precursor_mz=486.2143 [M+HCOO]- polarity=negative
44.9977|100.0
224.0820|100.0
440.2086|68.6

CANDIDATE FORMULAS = C19H37Cl2N3O4 (0.0 ppm), C26H27N5O2 (-0.9 ppm), C24H26F3N5 (+4.7 ppm); 50 CHNOPSFCl formulas within 5 ppm
FORMULA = C26H27N5O2
FRAGMENTS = 440.2086 C26H26N5O2-; 224.0820 C13H10N3O-
NAME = N-(1-BENZYLPIPERIDIN-4-YL)-2-{2-OXO-3-PHENYL-1H,2H,3H-IMIDAZO[4,5-B]PYRIDIN-1-YL}ACETAMIDE
SMILES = O=C(Cn1c(=O)n(-c2ccccc2)c2ncccc21)NC1CCN(Cc2ccccc2)CC1
INSTRUMENT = Orbitrap ID-X
COLLISION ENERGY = NCE 20
